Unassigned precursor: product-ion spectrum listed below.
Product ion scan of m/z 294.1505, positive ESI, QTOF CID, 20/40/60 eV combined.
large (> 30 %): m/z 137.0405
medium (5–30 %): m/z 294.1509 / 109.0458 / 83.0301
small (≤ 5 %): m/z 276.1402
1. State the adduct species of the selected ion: [M+H]+
2. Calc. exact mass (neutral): 293.1427
3. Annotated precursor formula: C16H21FNO3+
4. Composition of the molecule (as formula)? C16H20FNO3
5. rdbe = 7
6. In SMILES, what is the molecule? C1CCN(C(=O)c2ccc(C)cc2F)CCC1CC(=O)O
